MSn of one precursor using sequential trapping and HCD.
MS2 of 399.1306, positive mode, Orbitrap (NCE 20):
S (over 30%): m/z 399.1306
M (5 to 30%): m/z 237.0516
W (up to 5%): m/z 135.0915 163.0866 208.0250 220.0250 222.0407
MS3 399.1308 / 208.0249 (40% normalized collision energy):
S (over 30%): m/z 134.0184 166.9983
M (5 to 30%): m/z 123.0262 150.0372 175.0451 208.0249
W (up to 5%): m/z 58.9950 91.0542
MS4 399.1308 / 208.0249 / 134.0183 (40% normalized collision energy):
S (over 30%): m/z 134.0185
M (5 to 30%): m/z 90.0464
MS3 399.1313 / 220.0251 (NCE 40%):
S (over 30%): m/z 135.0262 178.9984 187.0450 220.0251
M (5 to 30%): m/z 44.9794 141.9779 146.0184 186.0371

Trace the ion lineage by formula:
C20H23N4OS2+, minus C10H13N3O gives C10H10NS2+
C20H23N4OS2+, minus C9H13N3O gives C11H10NS2+
Adduct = [M+H]+
Formula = C20H22N4OS2
Smiles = c1(-c2cc3c(s2)CCN(C(=O)C2CCc4cnn(C)c4C2)C3)csc(C)n1
